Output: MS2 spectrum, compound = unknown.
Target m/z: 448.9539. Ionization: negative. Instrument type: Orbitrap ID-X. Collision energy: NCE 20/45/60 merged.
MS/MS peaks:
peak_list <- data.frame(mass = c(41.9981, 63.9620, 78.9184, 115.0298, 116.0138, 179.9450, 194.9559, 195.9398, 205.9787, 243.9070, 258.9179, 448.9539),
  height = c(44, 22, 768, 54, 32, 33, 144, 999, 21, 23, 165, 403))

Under [M-H]-, neutral M equals 448.9539 + 1.0073 = 449.9612 Da.
The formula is C14H10BrF3N4O3S (+0.6 ppm, RDBE 10).
With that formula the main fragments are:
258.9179 C7H4BrN2O2S-, loss of C7H5F3N2O
179.9450 C7H3BrN-, loss of C7H6F3N3O3S
78.9184 Br-, loss of C14H9F3N4O3S; bromide
41.9981 CNO-, loss of C13H9BrF3N3O2S; cyanate
Each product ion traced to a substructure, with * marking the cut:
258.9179 *NS(=O)(=O)c1cc(Br)cc(C#N)c1
179.9450 *c1cc(Br)cc(C#N)c1
Match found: C14H10BrF3N4O3S / N#Cc1cc(Br)cc(S(=O)(=O)NC(=O)Cc2ccn(CC(F)(F)F)n2)c1
